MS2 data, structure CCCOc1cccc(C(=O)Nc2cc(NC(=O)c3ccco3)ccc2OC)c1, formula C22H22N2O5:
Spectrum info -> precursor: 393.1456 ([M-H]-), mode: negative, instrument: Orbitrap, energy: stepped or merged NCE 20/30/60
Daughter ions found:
	(175.0139 0.18)
	(215.0450 0.10) "C11H7N2O3-"
	(243.0399 0.49) "C12H7N2O4-"
	(251.0454 0.09)
	(311.1025 0.35) "C17H15N2O4-"
	(361.1185 0.07) "C21H17N2O4-"
	(378.1214 0.78) "C21H18N2O5-"
	(393.1454 1.00) "C22H21N2O5-"
